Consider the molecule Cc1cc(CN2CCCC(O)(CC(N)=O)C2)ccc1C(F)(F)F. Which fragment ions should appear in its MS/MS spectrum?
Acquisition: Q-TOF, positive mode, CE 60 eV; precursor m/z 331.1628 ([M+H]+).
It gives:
- [173.0582, 100]
- [133.0458, 46]
- [153.0520, 19]
- [123.0617, 13]
- [127.0363, 8]
- [109.0460, 5]
- [151.0361, 3]
- [104.0634, 3]
- [103.0552, 2]
- [96.0817, 2]
Ion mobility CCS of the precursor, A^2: 174.7
